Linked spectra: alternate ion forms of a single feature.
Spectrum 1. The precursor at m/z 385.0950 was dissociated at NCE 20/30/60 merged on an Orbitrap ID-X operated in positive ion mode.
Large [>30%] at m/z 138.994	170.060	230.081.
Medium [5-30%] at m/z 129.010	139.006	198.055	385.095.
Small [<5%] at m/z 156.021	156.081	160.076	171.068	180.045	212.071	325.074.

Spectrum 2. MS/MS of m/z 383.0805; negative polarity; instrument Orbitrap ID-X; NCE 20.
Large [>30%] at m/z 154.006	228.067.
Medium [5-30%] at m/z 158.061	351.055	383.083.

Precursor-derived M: 384.0877 from 385.0950 as [M+H]+, 384.0878 from 383.0805 as [M-H]-.
FORMULA	C20H17ClN2O4
FRAGMENTS	from the [M-H]- precursor, 351.055 C19H12ClN2O3-, 228.067 C13H10NO3-, 158.061 C10H8NO-, 154.006 C7H5ClNO-
SMILES	COC(=O)C(Cc1cc(=O)[nH]c2ccccc12)NC(=O)c1ccc(Cl)cc1
NAME	Rebamipide methyl ester
